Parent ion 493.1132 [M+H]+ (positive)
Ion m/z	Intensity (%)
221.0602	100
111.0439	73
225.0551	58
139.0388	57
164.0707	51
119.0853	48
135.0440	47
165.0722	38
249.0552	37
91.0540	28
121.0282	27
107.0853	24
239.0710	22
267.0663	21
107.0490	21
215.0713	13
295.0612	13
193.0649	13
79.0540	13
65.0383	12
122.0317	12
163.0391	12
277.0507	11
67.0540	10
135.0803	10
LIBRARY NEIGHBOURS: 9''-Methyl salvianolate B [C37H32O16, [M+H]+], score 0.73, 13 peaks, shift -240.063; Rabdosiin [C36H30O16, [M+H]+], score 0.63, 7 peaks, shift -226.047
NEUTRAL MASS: 492.1056
CANDIDATE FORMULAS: C26H20O10 (+0.6 ppm), C30H21ClN2OS (-0.8 ppm), C14H26ClF5N4O3S2 (+0.9 ppm), C16H27ClF2N4O5S2 (-4.1 ppm); 257 CHNOPSFCl formulas within 5 ppm
FORMULA: C26H20O10
FRAGMENTS: 249.0552 C16H9O3+, 239.0710 C15H11O3+, 225.0551 C14H9O3+, 221.0602 C15H9O2+, 135.0440 C8H7O2+, 121.0282 C7H5O2+, 111.0439 C6H7O2+, 91.0540 C7H7+
RDBE: 17
CLASS: Phenylpropanoids and polyketides > 2-arylbenzofuran flavonoids
NP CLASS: Shikimates and Phenylpropanoids > Lignans
GROUPS: carboxylic acid, ester, phenol, benzene ring, furan
SMILES: O=C(C=Cc1ccc(O)c2oc(-c3ccc(O)c(O)c3)cc12)OC(Cc1ccc(O)c(O)c1)C(=O)O
NAME: Salvianolic acid C
REPORTED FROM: Salvia miltiorrhiza, Salvia prionitis, Salvia cavaleriei, among others
INSTRUMENT: Orbitrap ID-X
COLLISION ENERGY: NCE 60%
